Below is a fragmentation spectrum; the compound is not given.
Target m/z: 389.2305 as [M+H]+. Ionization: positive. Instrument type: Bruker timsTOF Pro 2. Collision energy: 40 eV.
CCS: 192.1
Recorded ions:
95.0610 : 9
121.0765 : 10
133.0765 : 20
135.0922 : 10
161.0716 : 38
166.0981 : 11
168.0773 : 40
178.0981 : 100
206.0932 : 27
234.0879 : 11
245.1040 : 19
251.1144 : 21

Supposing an [M+H]+ ion, M works out to 389.2305 - 1.0073 = 388.2232 Da.
Of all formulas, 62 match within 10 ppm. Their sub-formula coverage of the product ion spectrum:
C19H28N6O3 +2.4 ppm, 100%
C14H29ClN10O +4.6 ppm, 67%
C13H29N10O2P +5.1 ppm, 90%
Consensus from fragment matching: C19H28N6O3 (+2.4 ppm error, RDBE 9).
My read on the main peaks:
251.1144 C11H15N4O3+, loss of C8H14N2
245.1040 C12H13N4O2+, loss of C7H16N2O
206.0932 C10H12N3O2+, loss of C9H17N3O
178.0981 C9H12N3O+, loss of C10H17N3O2
168.0773 C7H10N3O2+, loss of C12H19N3O
161.0716 C9H9N2O+, loss of C10H20N4O2
133.0765 C8H9N2+, loss of C11H20N4O3
Record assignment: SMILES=Cn1cc(C2C(CNc3cc(=O)n(C)c(=O)n3C)CC(=O)N2C(C)(C)C)cn1; formula=C19H28N6O3
